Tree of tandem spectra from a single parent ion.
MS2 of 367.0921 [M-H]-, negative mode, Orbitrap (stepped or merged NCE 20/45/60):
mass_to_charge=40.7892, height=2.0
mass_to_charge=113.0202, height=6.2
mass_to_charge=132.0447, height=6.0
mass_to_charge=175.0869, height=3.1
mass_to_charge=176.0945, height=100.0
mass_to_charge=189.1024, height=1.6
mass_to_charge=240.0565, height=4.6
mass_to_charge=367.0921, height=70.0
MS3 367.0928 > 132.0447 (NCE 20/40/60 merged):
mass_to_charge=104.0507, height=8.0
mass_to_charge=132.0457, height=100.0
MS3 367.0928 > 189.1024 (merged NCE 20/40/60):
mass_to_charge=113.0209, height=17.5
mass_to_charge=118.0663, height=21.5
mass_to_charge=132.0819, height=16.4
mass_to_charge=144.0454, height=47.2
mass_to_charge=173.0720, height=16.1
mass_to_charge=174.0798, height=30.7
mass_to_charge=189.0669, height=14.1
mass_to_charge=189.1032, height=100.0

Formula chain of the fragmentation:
C17H17F2N2O3S- -(C9H11F2NO2S)-> C8H6NO-
Proposed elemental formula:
C17H18F2N2O3S
Predicted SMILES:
CN(C)C(=O)Cc1ccc(NS(=O)(=O)Cc2cc(F)cc(F)c2)cc1
